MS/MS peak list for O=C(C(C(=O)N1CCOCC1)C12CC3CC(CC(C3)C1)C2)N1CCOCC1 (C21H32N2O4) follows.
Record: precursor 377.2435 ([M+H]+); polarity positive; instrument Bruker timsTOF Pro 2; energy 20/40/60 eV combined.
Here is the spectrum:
large	135.117 / 377.244
medium	93.070 / 107.086
small	79.054 / 290.175
CCS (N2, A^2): 188.6
